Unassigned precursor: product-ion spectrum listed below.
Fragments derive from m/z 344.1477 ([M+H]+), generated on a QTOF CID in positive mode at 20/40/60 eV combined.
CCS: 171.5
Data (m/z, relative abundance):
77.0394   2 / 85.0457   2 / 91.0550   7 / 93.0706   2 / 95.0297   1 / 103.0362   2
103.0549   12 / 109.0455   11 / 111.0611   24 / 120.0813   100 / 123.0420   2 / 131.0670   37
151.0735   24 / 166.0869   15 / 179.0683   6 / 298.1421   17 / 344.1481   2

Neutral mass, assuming [M+H]+: 344.1477 - 1.0073 = 343.1404 Da.
Of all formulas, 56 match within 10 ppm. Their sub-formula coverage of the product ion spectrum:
C12H18FN7O4 0.0 ppm, 100%
C17H20F3NO3 +2.6 ppm, 100%
C11H21F3N5O2P +5.6 ppm, 100%
C10H17F4N7O2 +7.1 ppm, 100%
Product-ion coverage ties C17H20F3NO3 with C12H18FN7O4; formula assigned as C17H20F3NO3 (+2.6 ppm, RDBE 7).
Proposed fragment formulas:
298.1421 C16H19F3NO+, loss of formic acid (or H2O + CO) (CH2O2)
179.0683 C8H10F3O+, loss of C9H11NO2
151.0735 C7H10F3+, loss of C10H11NO3
131.0670 C7H9F2+, loss of C10H12FNO3
120.0813 C8H10N+, loss of C9H11F3O3; phenylalanine immonium
Cleavage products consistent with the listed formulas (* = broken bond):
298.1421 *C(Cc1ccccc1)NC(=O)C1CCCCC1C(F)(F)F
179.0683 *C(=O)C1CCCCC1C(F)(F)F
151.0735 *C1CCCCC1C(F)(F)F
120.0813 *NC(*)Cc1ccccc1
Verdict: 3-phenyl-2-{[2-(trifluoromethyl)cyclohexyl]formamido}propanoic acid, formula C17H20F3NO3, SMILES O=C(O)C(Cc1ccccc1)NC(=O)C1CCCCC1C(F)(F)F.
